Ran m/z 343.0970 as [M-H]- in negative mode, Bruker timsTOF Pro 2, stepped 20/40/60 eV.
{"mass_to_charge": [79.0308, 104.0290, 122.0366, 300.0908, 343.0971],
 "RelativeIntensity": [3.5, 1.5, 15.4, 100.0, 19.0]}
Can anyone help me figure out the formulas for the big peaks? 300.0908 C16H15ClN3O-; 122.0366 C5H4N3O-; 79.0308 C4H3N2-
m/z 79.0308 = C4H3N2-
Molecular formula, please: C17H17ClN4O2
Identify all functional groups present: amide, benzene ring, aryl chloride
Assigned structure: NC(=O)c1nccnc1C(=O)NC1CCCC1c1ccc(Cl)cc1
